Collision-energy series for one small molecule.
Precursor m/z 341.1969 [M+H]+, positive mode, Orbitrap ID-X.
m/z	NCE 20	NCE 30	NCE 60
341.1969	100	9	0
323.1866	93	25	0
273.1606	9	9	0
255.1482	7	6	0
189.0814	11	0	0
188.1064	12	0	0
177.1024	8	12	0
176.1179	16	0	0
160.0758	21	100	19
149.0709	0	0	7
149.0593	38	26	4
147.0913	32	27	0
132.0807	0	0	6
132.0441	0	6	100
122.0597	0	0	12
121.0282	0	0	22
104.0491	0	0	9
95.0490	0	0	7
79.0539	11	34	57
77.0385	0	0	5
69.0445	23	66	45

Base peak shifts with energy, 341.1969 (C19H25N4O2+) first, then 132.0441 (C8H6NO+) at the top of the ramp.
Which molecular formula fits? C19H24N4O2
Propose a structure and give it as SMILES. O=C(NC1CC(Cn2cccn2)CC1O)c1ccc(C2CCC2)nc1
